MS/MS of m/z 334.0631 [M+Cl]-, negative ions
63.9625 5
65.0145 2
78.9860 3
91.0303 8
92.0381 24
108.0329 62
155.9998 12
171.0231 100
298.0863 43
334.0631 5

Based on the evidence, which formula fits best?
C12H17N3O4S
Formula, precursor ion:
C12H17ClN3O4S-
Observed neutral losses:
ClH (hydrogen chloride) to 298.0863
Write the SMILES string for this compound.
CS(=O)(=O)c1ccc(NC(=O)NC2CCOCC2)cn1
Instrument:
Orbitrap ID-X, MSn scans merged into one pseudo-MS2
Energy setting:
merged NCE 15/20/40/60
